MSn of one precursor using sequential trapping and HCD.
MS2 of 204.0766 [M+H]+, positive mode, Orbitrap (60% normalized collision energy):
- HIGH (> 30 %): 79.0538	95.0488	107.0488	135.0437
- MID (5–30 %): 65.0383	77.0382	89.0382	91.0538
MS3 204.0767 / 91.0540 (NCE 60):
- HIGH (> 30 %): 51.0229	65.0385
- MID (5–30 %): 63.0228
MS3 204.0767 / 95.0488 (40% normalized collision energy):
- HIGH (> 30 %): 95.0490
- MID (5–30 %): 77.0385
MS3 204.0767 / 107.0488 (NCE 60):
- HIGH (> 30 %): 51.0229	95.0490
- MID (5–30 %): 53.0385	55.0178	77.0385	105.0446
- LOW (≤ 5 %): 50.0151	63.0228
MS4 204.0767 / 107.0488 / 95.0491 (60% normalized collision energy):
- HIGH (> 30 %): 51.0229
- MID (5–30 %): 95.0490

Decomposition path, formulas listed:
C10H10N3O2+, minus C3H3N3O2 gives C7H7+
C10H10N3O2+, minus C4H3N3O gives C6H7O+
C10H10N3O2+, minus C3H3N3O gives C7H7O+, minus C gives C6H7O+
FORMULA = C10H9N3O2
SMILES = O=C(O)c1cccc(Cn2cncn2)c1
